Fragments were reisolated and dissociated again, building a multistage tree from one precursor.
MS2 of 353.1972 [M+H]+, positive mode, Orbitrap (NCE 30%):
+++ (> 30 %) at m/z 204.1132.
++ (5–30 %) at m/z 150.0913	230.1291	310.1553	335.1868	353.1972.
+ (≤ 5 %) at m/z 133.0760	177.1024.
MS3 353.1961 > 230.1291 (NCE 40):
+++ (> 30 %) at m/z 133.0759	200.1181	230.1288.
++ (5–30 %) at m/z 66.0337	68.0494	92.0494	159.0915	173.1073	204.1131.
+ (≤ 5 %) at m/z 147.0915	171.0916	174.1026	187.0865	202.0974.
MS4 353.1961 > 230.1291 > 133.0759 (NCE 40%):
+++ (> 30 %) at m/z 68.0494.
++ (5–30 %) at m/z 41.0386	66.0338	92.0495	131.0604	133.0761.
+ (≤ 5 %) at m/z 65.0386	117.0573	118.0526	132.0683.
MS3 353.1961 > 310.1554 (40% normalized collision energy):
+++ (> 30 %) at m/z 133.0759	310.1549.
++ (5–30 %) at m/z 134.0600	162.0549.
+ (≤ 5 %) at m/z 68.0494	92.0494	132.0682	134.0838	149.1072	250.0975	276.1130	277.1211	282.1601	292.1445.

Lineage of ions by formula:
C20H25N4O2+ -(C7H9NO)-> C13H16N3O+ -(C5H7NO)-> C8H9N2+
C20H25N4O2+ -(C2H5N)-> C18H20N3O2+
formula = C20H24N4O2
smiles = COc1ccccc1N1CCN(C(=O)c2cc(C)nc(C3CC3)n2)CC1
